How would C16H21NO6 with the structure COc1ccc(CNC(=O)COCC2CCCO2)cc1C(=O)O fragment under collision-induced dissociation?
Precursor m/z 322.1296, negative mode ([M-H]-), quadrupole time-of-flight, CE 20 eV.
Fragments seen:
322.1298 → 14 C16H20NO6- / 278.1397 → 26 C15H20NO4- / 276.1237 → 6 C15H18NO4- / 248.1293 → 38 C14H18NO3- / 202.1235 → 3 C13H16NO- / 194.0821 → 22 C10H12NO3- / 172.1123 → 6 / 164.0717 → 25 C9H10NO2- / 158.0823 → 100 C7H12NO3- / 148.0777 → 4 C9H10NO- / 119.0502 → 66 C8H7O- / 100.0763 → 4 C5H10NO- / 74.0242 → 5 C2H4NO2- / 73.0289 → 4 C3H5O2-
